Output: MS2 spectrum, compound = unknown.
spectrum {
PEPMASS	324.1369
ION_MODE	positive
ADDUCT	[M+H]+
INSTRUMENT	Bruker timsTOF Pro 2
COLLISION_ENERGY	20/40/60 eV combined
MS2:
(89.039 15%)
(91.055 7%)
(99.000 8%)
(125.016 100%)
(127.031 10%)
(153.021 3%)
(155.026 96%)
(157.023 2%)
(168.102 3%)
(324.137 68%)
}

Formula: C17H22ClNO3
Smiles: COc1ccc(Cl)cc1CN1C(C(=O)O)CC2CCCCC21
